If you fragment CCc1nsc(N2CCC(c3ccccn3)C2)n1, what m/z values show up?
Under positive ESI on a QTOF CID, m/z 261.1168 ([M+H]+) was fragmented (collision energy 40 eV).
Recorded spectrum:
               m/z  RelativeIntensity         Annotation
            88.022               13.8
           106.066               13.9             C7H8N+
           117.058              100.0             C8H7N+
           118.065               53.9             C8H8N+
           120.081               44.9            C8H10N+
           130.066               93.3             C9H8N+
           132.081               95.4            C9H10N+
           142.044               15.2           C5H8N3S+
           145.076               50.8            C9H9N2+
           146.084               47.3           C9H10N2+
           147.092               22.8           C9H11N2+
           164.053               19.2
           174.103               40.4
           206.075               12.6
Collision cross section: 158.4
